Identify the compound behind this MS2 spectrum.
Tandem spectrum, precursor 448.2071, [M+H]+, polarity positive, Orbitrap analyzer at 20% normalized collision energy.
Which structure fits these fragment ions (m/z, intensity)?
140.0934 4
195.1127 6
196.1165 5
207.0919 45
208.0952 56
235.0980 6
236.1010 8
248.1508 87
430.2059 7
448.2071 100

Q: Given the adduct [M+H]+, what is the neutral mass? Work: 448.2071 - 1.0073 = 447.1998 Da.
Accurate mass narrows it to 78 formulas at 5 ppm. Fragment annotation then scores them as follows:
C17H30ClN7O5 +0.3 ppm, 74%
C16H30N7O6P +0.7 ppm, 74%
C21H24F3N7O +0.9 ppm, 92%
C15H26FN9O6 +1.8 ppm, 74%
Best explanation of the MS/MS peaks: C21H24F3N7O (+0.9 ppm, RDBE 12).
Consistent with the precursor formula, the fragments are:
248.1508 C12H18N5O+, loss of C9H7F3N2
207.0919 C14H11N2+, loss of C7H14F3N5O
140.0934 C5H10N5+, loss of C16H15F3N2O
Fragment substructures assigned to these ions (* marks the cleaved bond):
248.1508 *C(=O)C1CCCC(Nc2nc(C)nc(NC)n2)C1
140.0934 *Nc1nc(C)nc(NC)n1
Match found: C21H24F3N7O / CNc1nc(C)nc(NC2CCCC(C(=O)NCc3ccc(C#N)cc3C(F)(F)F)C2)n1
